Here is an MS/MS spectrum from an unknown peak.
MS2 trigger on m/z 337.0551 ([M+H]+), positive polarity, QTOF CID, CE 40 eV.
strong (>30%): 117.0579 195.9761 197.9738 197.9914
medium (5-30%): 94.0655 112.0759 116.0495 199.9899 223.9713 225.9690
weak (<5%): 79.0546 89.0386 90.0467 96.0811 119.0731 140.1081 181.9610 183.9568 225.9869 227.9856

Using [M+H]+, the arithmetic 337.0551 - 1.0073 gives 336.0478 Da for M.
The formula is C15H17BrN2O2 (+1.4 ppm, RDBE 8).
Key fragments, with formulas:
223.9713 C9H7BrNO+, loss of C6H11NO
197.9914 C8H9BrN+, loss of C7H9NO2
195.9761 C8H7BrN+, loss of C7H11NO2
140.1081 C8H14NO+, loss of C7H4BrNO
119.0731 C8H9N+, loss of C7H9BrNO2
117.0579 C8H7N+, loss of C7H11BrNO2
116.0495 C8H6N+, loss of C7H12BrNO2
112.0759 C6H10NO+, loss of C9H8BrNO
94.0655 C6H8N+, loss of C9H10BrNO2
Match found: C15H17BrN2O2 / O=C(N1CC(O)C2(CC2)C1)C1(c2cncc(Br)c2)CC1
